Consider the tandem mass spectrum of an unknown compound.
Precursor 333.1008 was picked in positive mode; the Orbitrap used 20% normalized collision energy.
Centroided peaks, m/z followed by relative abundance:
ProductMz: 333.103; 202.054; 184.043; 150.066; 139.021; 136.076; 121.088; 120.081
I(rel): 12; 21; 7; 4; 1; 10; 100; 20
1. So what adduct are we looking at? [M+H]+
2. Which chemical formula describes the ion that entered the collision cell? C15H17N4O3S+
3. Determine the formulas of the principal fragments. 184.043 C8H10NO2S+, 150.066 C7H8N3O+, 121.088 C8H11N+, 120.081 C8H10N+
4. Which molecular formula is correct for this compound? C15H16N4O3S
5. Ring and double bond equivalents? 10
6. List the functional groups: aniline nitrogen, sulfonamide, benzene ring
7. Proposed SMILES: Cc1ccc(NS(=O)(=O)c2cc3c(=O)n(C)ncn3c2)cc1C
8. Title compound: N-(3,4-DIMETHYLPHENYL)-2-METHYL-1-OXO-1H,2H-PYRROLO[1,2-D][1,2,4]TRIAZINE-7-SULFONAMIDE
